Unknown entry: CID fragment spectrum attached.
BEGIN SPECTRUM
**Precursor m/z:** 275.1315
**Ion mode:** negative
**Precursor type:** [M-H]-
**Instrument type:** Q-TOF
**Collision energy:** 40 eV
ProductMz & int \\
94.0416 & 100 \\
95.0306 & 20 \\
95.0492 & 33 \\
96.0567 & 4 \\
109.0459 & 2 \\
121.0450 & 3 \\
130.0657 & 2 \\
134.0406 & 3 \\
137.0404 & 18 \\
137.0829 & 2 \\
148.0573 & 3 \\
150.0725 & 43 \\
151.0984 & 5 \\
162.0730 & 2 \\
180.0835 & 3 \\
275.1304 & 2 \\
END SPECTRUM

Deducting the [M-H]- adduct from the precursor gives 275.1315 + 1.0073 = 276.1388 Da.
17 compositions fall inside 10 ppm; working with C14H17FN4O (+0.5 ppm; RDBE 8).
Working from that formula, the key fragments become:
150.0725 C9H9FN-, loss of C5H7N3O
137.0404 C8H6FO-, loss of C6H10N4
95.0492 C6H7O-, loss of C8H9FN4
95.0306 C6H4F-, loss of C8H12N4O
94.0416 C4H4N3-, loss of C10H12FNO
Fragment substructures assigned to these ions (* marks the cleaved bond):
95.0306 *c1cccc(F)c1
94.0416 *C(C)c1nnc[nH]1
The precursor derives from 2-(3-fluorophenyl)-4-[1-(4H-1,2,4-triazol-3-yl)ethyl]morpholine (C14H17FN4O), SMILES CC(c1nnc[nH]1)N1CCOC(c2cccc(F)c2)C1.
